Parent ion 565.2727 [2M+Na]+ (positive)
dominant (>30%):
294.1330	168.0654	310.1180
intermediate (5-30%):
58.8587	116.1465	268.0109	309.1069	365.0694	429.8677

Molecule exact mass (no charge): 271.1420
What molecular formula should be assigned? C13H21NO5
Write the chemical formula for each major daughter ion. 168.0654 C8H10NO3+
Output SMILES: O=C(O)CC1COCCN1C(=O)CC1CCCCO1
Instrument: Bruker timsTOF Pro 2
Energy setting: 60 eV
Collision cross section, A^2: 223.9
